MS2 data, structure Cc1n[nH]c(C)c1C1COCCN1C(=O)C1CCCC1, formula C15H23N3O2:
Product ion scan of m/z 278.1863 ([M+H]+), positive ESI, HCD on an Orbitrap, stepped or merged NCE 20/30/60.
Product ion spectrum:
	41.0385; I=5
	44.0494; I=3
	58.0649; I=4
	69.0696; I=59
	86.0597; I=100
	97.0646; I=5
	97.0757; I=7
	110.0836; I=3
	139.0864; I=10
	140.1068; I=17
	182.1172; I=6
	278.1863; I=83
